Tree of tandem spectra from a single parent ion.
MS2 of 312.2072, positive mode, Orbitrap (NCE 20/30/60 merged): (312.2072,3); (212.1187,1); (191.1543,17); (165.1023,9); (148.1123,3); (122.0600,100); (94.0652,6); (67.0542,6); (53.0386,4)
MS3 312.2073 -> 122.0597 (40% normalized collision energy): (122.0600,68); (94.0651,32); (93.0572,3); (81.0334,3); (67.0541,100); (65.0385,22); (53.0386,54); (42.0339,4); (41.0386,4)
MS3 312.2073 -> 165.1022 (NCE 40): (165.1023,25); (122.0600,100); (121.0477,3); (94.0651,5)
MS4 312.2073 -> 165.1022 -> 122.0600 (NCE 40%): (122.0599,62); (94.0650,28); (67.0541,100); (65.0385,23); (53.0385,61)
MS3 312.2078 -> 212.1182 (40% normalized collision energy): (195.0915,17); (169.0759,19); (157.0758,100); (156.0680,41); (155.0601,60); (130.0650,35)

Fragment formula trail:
C19H26N3O+ -(C12H18N2)-> C7H8NO+
C19H26N3O+ -(C10H13N)-> C9H13N2O+ -(C2H5N)-> C7H8NO+
Question: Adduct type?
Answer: [M+H]+
Question: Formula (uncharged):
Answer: C19H25N3O
Question: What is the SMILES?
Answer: c1(C)[nH]c(C)cc1C(=O)N1CCNC(c2ccc(CC)cc2)C1
